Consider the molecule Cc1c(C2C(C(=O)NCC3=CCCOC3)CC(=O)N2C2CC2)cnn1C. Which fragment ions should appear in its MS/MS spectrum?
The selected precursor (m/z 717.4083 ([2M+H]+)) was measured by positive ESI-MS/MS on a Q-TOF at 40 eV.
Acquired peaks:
124.077:9 246.125:100 263.139:29 264.136:5
